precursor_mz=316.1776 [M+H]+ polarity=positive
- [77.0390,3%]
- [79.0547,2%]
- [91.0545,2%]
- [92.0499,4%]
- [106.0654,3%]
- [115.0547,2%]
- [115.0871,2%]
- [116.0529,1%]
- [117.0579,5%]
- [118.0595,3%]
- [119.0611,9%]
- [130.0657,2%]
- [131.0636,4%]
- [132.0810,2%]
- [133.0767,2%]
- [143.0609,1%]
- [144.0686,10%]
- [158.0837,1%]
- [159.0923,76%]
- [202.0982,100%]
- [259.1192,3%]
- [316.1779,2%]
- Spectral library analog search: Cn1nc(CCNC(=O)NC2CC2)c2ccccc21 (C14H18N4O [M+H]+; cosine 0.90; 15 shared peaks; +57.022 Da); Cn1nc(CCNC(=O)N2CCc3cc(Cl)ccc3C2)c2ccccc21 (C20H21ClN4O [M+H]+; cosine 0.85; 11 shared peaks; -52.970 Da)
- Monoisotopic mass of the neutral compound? 315.1695
- Candidate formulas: C13H22FN5O3 (-1.1 ppm), C16H21N5O2 (+2.5 ppm), C12H26FNO7 (+3.2 ppm), C15H26ClN3O2 (-3.3 ppm), C11H27FN3O4P (-6.3 ppm); 23 CHNOPSFCl formulas within 10 ppm
- Neutral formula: C16H21N5O2
- Loss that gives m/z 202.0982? C5H10N2O
- Structure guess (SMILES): CCN1CN(C(=O)NCCc2nn(C)c3ccccc23)CC1=O
- MS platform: Bruker timsTOF Pro 2
- Which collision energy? stepped 20/40/60 eV
- Collision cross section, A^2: 179.8
